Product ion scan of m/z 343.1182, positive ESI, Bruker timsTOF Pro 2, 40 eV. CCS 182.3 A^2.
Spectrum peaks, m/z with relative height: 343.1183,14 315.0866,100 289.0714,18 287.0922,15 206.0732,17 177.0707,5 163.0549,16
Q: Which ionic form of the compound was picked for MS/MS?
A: [M+H]+
Q: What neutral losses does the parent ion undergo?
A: C2H4 (ethylene) to 315.0866
Q: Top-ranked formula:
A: C15H14F4N4O
Q: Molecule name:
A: N-cyclobutyl-3-fluoro-4-(1H-1,2,4-triazol-1-yl)-N-(2,2,2-trifluoroethyl)benzamide
Q: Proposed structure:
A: O=C(c1ccc(-n2cncn2)c(F)c1)N(CC(F)(F)F)C1CCC1
